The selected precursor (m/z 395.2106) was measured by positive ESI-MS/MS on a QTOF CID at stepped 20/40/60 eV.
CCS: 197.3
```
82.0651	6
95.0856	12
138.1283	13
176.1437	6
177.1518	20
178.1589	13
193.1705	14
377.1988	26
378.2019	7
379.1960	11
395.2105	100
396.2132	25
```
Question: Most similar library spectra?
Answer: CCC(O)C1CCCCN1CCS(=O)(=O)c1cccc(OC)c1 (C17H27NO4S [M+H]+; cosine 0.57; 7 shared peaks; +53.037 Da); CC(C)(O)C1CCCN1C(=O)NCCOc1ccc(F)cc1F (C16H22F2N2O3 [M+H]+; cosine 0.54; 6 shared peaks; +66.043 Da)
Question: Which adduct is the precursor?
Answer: [M+H]+
Question: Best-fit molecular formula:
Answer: C21H31ClN2O3
Question: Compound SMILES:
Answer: CC(Oc1ccccc1Cl)C(=O)NC1CCN(CC2(O)CCCCC2)CC1
Question: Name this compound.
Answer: 2-(2-chlorophenoxy)-N-{1-[(1-hydroxycyclohexyl)methyl]piperidin-4-yl}propanamide
